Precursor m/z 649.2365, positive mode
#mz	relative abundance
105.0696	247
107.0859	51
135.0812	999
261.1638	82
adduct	[2M+H]+
formula	C15H20N2O4S
precursor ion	C30H41N4O8S2+
smiles	COc1ccc(C)cc1CS(=O)(=O)Cc1nnc(C(C)C)o1
instrument	Bruker timsTOF Pro 2
collision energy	60 eV
ccs	246.7
